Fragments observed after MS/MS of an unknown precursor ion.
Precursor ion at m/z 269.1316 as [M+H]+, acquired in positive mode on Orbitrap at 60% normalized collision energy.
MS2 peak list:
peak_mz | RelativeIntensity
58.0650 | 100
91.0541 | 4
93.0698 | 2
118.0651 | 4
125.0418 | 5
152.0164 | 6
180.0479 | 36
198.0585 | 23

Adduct [M+H]+ -> M = 269.1316 - 1.0073 = 268.1243 Da
Candidates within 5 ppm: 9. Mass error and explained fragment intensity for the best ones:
C13H20N2O2S -0.8 ppm, 100%
C11H14F2N6 -1.8 ppm, 73%
C8H21ClN6S +2.4 ppm, 79%
C10H18F2N2O4 +3.2 ppm, 55%
C21H16 -3.3 ppm, 3%
Fragment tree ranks C13H20N2O2S first (-0.8 ppm, RDBE 5).
Diagnostic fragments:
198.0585 C9H12NO2S+, loss of C4H9N
180.0479 C9H10NOS+, loss of C4H11NO
152.0164 C7H6NOS+, loss of C6H15NO
58.0650 C3H8N+, loss of C10H13NO2S
Interpreted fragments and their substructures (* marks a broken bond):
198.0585 *c1c(C(*)(C)C)sc(N)c1C(=O)OC
What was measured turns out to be COC(=O)c1c(N)sc2c1CC(C)(C)NC2(C)C, i.e. C13H20N2O2S.
